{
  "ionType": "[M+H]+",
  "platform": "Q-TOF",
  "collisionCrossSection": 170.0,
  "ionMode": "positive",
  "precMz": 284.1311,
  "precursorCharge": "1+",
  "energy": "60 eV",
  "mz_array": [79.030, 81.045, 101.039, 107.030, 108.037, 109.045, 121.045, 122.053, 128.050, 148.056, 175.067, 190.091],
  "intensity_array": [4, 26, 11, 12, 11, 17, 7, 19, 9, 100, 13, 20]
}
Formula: C15H14FN5
Smiles: Cc1nccn1-c1ccc(CNc2ncccn2)cc1F
Name: N-{[3-fluoro-4-(2-methyl-1H-imidazol-1-yl)phenyl]methyl}pyrimidin-2-amine
